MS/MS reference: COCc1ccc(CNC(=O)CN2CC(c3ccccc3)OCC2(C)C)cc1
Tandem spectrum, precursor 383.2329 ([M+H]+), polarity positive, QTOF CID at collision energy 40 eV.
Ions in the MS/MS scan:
m_z: [135.0810, 132.0812, 105.0700, 204.1389, 91.0545, 103.0546, 221.1207, 130.0656, 120.0576, 104.0619, 79.0544, 205.1012]
ab: [100, 29, 27, 10, 10, 6, 4, 3, 3, 3, 3, 2]
CCS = 203.3
